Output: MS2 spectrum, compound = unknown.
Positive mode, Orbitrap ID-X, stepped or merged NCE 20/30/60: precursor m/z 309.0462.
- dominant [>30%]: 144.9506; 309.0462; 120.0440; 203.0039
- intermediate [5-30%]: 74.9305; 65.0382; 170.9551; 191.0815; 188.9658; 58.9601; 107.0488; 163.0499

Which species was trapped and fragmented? [M+H]+
MolecularFormula: C14H13ClN2O2S
Best-matching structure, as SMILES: CCOc1ccccc1C=NNC(=O)c1ccc(Cl)s1
